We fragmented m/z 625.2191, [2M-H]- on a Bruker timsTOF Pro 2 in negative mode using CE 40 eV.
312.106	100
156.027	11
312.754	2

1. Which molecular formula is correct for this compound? C15H17F2NO4
2. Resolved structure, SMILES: O=C(NCC(C(=O)O)C1CCOCC1)c1cc(F)cc(F)c1
